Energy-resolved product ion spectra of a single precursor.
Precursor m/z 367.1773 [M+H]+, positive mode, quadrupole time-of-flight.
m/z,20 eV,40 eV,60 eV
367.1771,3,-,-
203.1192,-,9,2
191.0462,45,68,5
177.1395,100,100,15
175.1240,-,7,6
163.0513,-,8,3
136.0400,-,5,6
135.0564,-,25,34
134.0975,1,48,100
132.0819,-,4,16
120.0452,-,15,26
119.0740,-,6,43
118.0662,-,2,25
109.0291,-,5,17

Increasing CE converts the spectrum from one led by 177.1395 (C11H17N2+) to one led by 134.0975 (C9H12N+).
FRAGMENTS	191.0462 C9H7N2O3+; 177.1395 C11H17N2+; 135.0564 C7H7N2O+; 134.0975 C9H12N+; 132.0819 C9H10N+; 120.0452 C7H6NO+; 119.0740 C8H9N+; 118.0662 C8H8N+
FORMULA	C20H22N4O3
SMILES	c1cccc(N2CCN(C(=O)Nc3cc(-c4ccoc4C)on3)CC2)c1C
